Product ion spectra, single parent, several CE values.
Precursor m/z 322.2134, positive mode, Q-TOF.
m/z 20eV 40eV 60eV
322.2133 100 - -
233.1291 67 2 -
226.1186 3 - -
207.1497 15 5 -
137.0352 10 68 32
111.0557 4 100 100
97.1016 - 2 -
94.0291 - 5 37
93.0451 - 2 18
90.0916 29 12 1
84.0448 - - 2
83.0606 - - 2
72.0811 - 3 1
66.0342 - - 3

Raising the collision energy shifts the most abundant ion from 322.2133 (C17H28N3O3+) to 111.0557 (C5H7N2O+).
Adduct: [M+H]+
Fragments: 233.1291 C13H17N2O2+; 207.1497 C12H19N2O+; 137.0352 C6H5N2O2+; 111.0557 C5H7N2O+; 94.0291 C5H4NO+; 93.0451 C5H5N2+; 90.0916 C4H12NO+
Formula: C17H27N3O3
Smiles: CC(CO)CNC(=O)Nc1ncccc1OCC1CCCCC1
Name: 1-[3-(cyclohexylmethoxy)pyridin-2-yl]-3-(3-hydroxy-2-methylpropyl)urea
